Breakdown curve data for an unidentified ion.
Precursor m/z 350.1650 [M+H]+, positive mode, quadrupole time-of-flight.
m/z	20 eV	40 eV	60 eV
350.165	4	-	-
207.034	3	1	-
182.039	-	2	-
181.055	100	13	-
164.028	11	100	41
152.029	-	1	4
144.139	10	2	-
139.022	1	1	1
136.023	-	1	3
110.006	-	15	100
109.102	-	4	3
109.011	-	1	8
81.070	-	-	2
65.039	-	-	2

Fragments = 181.055 C7H9N4S+, 164.028 C7H6N3S+
Formula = C16H23N5O2S
Smiles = O=C(NCc1nc(-c2cccs2)n[nH]1)NC(CO)C1CCCCC1
